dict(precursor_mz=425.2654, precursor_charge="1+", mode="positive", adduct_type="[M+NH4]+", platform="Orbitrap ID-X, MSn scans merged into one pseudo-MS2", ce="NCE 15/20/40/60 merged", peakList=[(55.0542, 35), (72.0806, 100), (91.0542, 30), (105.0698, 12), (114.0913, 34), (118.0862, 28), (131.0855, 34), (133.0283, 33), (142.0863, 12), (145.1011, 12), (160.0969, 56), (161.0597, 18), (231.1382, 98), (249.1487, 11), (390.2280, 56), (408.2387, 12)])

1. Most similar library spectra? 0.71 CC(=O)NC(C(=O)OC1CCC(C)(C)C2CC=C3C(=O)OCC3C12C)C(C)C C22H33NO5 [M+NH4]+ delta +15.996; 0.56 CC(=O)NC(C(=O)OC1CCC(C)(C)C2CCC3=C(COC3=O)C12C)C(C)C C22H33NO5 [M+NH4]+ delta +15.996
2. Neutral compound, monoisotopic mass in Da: 407.2308
3. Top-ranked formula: C22H33NO6
4. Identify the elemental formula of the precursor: C22H37N2O6+
5. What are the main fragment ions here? 390.2280 C22H32NO5+; 231.1382 C15H19O2+; 160.0969 C7H14NO3+; 72.0806 C4H10N+; 55.0542 C4H7+
6. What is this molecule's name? Berkedrimane B
7. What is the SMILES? CC(=O)NC(C(=O)OC1CCC(C)(C)C2CC=C3C(=O)OCC3(O)C12C)C(C)C
8. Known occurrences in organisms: Penicillium solitum
